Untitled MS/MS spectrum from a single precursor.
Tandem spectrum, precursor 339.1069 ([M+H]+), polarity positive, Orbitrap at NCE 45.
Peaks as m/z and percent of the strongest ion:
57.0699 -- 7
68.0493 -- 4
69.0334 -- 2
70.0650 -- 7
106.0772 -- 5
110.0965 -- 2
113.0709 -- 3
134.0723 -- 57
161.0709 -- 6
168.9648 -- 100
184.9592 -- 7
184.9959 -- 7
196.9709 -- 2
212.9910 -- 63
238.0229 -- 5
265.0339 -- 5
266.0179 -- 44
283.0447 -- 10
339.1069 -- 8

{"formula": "C16H23BrN2O", "smiles": "CCOc1ccc(Br)cc1CNC1CN2CCC1CC2"}
